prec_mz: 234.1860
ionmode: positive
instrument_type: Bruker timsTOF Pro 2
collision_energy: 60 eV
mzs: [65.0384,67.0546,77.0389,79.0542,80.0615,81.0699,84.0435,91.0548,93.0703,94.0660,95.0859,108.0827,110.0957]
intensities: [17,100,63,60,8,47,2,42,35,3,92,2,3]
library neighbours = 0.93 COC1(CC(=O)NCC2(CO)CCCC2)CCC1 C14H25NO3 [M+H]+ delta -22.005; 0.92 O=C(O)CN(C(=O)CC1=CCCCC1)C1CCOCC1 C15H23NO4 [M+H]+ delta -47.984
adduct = [M+H-H2O]+
formula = C15H25NO2
fragments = 95.0859 C7H11+; 81.0699 C6H9+; 79.0542 C6H7+; 77.0389 C6H5+; 67.0546 C5H7+
smiles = O=C(CC1=CCCCC1)NCC1CCCC(O)C1
